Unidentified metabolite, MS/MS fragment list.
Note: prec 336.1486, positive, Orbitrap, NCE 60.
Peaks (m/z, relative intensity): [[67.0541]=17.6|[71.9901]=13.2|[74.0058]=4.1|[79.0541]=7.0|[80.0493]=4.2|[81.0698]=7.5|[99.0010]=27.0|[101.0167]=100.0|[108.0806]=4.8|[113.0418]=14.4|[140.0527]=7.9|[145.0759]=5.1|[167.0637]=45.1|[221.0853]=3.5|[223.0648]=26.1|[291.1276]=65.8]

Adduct [M+H]+ -> M = 336.1486 - 1.0073 = 335.1413 Da
5 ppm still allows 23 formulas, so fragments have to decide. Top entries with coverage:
C15H21N5O2S -0.8 ppm, 100%
C10H22ClN9S +1.7 ppm, 79%
C10H21F4N5OS +3.1 ppm, 44%
C12H22FN5O3S -4.2 ppm, 72%
The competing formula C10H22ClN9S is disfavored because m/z 291.1276, explained by C15H21N5O2S as C14H19N4OS+, is not a subformula ion of it.
Top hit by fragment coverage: C15H21N5O2S [-0.8 ppm, RDBE 8]
Fragments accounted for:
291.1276 C14H19N4OS+, loss of formamide (or NH3 + CO) (CH3NO)
223.0648 C9H11N4OS+, loss of C6H11NO
221.0853 C10H13N4S+, loss of C5H9NO2
80.0493 C5H6N+, loss of C10H16N4O2S
67.0541 C5H7+, loss of C10H15N5O2S
Matched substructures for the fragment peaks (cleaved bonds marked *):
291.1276 *C1(O)CCN(c2nn3cc(C4CCCC4)nc3s2)CC1
223.0648 *c1cn2nc(N3CCC(*)(O)CC3)sc2n1
67.0541 *C1CCCC1
Taken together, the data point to NC(=O)C1(O)CCN(c2nn3cc(C4CCCC4)nc3s2)CC1 (C15H21N5O2S).
